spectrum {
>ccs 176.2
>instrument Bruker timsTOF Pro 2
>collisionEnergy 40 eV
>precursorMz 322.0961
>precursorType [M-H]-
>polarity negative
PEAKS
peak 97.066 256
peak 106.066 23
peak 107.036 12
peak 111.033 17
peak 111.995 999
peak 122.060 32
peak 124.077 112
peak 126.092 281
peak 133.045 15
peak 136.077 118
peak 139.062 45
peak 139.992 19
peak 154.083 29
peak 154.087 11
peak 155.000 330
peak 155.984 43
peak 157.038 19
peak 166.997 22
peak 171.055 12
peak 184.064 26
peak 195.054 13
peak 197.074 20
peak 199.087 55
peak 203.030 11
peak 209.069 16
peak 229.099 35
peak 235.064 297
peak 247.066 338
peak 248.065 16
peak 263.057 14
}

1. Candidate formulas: C15H18ClN3O3 (-0.9 ppm), C11H22ClF3NO2P (+1.5 ppm), C8H17F4N5O2S (-1.6 ppm), C11H22ClN5S2 (+8.9 ppm); 54 CHNOPSFCl formulas within 10 ppm
2. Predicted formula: C15H18ClN3O3
3. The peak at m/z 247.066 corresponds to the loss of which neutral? C2H5NO2
4. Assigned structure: CNC(=O)C12CCOCC1CN(C(=O)c1cncc(Cl)c1)C2
5. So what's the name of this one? (3aR,7aR)-2-(5-chloropyridine-3-carbonyl)-N-methyl-octahydropyrano[3,4-c]pyrrole-7a-carboxamide
